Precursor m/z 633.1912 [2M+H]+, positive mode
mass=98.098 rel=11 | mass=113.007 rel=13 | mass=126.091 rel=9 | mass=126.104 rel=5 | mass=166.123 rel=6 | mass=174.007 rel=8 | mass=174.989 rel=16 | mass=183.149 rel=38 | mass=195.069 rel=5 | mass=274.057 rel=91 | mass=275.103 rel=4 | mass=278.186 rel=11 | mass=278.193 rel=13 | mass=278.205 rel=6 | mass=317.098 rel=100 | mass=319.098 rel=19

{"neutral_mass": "316.0915", "formula": "C13H20N2O3S2", "fragments": "317.098 C13H21N2O3S2+, 274.057 C11H16NO3S2+, 174.989 C6H7O2S2+, 126.091 C7H12NO+, 98.098 C6H12N+", "groups": "amide; sulfone; secondary amine; piperidine; thiophene", "smiles": "CC1NCCCC1C(=O)NCc1ccc(S(C)(=O)=O)s1", "instrument": "Bruker timsTOF Pro 2", "collision_energy": "60 eV", "ccs": "235.4"}
